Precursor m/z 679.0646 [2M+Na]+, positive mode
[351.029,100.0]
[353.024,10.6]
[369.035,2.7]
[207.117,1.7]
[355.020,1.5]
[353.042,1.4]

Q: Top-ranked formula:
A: C14H14Cl2N2O3
Q: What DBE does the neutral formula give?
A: 8
Q: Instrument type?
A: Bruker timsTOF Pro 2
Q: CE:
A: 20/40/60 eV combined
Q: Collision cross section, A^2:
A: 232.7
